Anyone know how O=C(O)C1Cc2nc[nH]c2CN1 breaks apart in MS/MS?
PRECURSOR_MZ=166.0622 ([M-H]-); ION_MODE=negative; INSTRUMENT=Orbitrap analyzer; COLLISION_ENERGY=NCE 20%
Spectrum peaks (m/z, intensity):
strong (>30%): 122.0719 [C6H8N3-]
medium (5-30%): 80.0375 [C4H4N2-] 107.0484 [C5H5N3-]
